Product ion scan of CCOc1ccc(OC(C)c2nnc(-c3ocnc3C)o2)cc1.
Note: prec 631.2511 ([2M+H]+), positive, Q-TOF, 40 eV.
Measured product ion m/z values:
178.061 100 C8H8N3O2+
316.128 25 C16H18N3O4+
179.071 22
178.065 19
202.086 18
